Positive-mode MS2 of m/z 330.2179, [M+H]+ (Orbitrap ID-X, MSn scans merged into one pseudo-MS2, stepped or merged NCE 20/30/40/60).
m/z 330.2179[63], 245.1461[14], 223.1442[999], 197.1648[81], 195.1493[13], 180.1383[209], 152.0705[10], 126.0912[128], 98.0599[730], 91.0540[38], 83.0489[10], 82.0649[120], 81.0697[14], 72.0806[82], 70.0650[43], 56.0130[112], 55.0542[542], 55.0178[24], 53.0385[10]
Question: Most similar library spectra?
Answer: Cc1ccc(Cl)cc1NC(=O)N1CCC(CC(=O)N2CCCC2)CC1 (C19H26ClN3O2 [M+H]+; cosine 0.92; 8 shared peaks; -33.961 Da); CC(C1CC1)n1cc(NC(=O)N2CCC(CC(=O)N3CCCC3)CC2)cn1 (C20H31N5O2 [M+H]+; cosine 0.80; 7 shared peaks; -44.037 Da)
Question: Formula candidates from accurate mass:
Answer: C19H27N3O2 (+0.9 ppm), C12H27N9S (-1.2 ppm), C14H30F3N3S (-1.9 ppm), C16H31ClF3N (+2.8 ppm), C9H28FN9OS (-4.7 ppm); 13 CHNOPSFCl formulas within 5 ppm
Question: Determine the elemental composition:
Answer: C19H27N3O2
Question: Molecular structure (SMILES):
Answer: O=C(CC1CCN(C(=O)NCc2ccccc2)CC1)N1CCCC1
